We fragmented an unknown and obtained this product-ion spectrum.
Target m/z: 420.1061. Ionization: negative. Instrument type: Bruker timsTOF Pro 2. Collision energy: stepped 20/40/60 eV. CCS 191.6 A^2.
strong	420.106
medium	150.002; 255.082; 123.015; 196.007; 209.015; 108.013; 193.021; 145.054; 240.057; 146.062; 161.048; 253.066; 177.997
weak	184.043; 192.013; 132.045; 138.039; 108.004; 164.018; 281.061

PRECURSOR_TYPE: [M-H]-. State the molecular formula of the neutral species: C19H23N3O4S2. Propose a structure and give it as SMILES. CSc1ccccc1NC(=O)CN(C)C(=O)c1cccc(S(=O)(=O)N(C)C)c1.
